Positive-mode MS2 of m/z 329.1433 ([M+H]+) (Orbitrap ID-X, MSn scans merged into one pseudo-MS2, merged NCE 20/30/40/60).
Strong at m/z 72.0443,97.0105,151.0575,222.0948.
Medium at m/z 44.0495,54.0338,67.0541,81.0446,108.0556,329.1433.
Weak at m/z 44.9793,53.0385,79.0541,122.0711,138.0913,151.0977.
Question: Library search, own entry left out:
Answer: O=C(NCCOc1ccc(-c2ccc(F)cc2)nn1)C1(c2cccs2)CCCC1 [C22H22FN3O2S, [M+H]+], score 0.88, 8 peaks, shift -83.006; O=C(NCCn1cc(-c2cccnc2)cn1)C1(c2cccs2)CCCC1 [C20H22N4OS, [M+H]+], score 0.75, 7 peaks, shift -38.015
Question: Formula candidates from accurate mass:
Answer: C17H20N4OS (+0.7 ppm), C12H23F2N2O4P (-1.0 ppm), C13H23ClF2N2O3 (-1.5 ppm), C11H23Cl2FN6 (+4.6 ppm); 24 CHNOPSFCl formulas within 5 ppm
Question: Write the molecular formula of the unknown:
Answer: C17H20N4OS
Question: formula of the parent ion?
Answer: C17H21N4OS+
Question: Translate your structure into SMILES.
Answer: n1(CCNC(=O)C2(c3cccs3)CCCC2)ccn2nccc12
